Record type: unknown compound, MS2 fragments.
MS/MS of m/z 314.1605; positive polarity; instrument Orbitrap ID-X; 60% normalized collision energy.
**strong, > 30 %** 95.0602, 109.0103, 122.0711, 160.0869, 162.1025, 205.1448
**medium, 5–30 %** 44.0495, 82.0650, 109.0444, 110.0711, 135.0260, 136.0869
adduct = [M+H]+
formula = C16H19N5O2
smiles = Cc1ccc(N2CC3CN(C(=O)c4cc(C)on4)CC3C2)nn1
